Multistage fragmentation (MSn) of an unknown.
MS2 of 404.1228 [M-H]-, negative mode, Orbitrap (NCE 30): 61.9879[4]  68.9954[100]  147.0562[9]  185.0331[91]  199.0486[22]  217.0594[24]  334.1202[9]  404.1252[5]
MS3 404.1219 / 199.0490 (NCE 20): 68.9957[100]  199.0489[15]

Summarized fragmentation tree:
C20H17F3N3O3-, minus C11H11NO3 gives C9H6F3N2-
Which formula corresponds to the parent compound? C20H18F3N3O3
Proposed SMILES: N(Cc1ccc2c(c1)OCCCO2)C(=O)Cn1c(C(F)(F)F)nc2ccccc21
Best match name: N-[(3,4-DIHYDRO-2H-1,5-BENZODIOXEPIN-7-YL)METHYL]-2-[2-(TRIFLUOROMETHYL)-1H-1,3-BENZODIAZOL-1-YL]ACETAMIDE
